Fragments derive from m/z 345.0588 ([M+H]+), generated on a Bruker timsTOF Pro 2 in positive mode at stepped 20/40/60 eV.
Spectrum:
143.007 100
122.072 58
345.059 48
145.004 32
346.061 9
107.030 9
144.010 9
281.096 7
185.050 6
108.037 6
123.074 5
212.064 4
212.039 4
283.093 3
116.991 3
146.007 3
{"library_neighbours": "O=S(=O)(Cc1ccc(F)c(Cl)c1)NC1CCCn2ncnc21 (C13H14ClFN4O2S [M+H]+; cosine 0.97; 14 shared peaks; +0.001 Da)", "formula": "C13H14ClFN4O2S", "precursor_ion": "C13H15ClFN4O2S+", "smiles": "O=S(=O)(Cc1cc(Cl)ccc1F)NC1CCCn2ncnc21"}
